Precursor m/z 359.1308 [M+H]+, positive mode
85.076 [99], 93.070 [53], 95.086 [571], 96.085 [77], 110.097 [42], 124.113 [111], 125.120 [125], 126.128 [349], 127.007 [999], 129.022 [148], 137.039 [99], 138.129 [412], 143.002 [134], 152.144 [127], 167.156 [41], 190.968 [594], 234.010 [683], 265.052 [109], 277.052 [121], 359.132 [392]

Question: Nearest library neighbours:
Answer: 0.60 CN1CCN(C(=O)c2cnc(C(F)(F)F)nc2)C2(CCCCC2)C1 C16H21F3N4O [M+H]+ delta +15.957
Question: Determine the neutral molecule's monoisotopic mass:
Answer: 358.1230
Question: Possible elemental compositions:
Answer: C15H23ClN4O2S (+1.4 ppm), C17H24Cl2N2O2 (+5.7 ppm), C23H18O4 (+8.4 ppm), C13H22F3N2O4P (-9.5 ppm); 92 CHNOPSFCl formulas within 10 ppm
Question: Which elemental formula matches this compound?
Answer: C15H23ClN4O2S
Question: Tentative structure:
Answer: CN1CCN(S(=O)(=O)c2cc(Cl)cnc2N)C2(CCCCC2)C1
Question: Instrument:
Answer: Bruker timsTOF Pro 2
Question: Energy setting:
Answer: 40 eV
Question: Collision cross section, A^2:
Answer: 176.9
